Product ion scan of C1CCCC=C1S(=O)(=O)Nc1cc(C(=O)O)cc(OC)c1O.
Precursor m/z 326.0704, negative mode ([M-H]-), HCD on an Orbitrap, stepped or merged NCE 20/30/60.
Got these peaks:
strong (>30%): 63.962 108.045 145.033 180.030 326.070
medium (5-30%): 121.017 136.040 181.038
